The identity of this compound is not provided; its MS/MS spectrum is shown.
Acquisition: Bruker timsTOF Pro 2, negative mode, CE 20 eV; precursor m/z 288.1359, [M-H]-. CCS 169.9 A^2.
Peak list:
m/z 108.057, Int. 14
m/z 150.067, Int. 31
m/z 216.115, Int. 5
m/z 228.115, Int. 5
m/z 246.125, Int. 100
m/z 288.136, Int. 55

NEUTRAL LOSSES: C2H2O (ketene) to 246.125
FORMULA: C15H19N3O3
SMILES: CC(=O)Nc1cccnc1NC(=O)C1CCOC1C1CC1
